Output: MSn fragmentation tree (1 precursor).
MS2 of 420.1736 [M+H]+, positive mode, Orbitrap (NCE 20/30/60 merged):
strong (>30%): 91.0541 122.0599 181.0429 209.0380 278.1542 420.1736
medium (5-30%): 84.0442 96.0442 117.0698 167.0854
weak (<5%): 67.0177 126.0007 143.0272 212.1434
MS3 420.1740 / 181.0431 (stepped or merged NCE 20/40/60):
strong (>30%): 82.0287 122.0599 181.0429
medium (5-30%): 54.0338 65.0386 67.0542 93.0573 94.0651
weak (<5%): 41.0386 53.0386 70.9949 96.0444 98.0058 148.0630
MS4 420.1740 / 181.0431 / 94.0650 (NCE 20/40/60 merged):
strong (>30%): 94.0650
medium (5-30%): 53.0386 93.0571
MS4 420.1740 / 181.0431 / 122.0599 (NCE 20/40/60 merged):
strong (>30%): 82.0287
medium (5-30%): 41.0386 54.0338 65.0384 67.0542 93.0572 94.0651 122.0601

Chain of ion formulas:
C24H26N3O2S+, minus C16H17NO gives C8H9N2OS+, minus C2HNOS gives C6H8N+
C24H26N3O2S+, minus C16H17NO gives C8H9N2OS+, minus CHNS gives C7H8NO+
Question: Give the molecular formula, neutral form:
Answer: C24H25N3O2S
Question: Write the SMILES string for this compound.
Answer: c1ccccc1C(CCNC(=O)CC1CSc2ncc(C)c(=O)n21)c1ccccc1
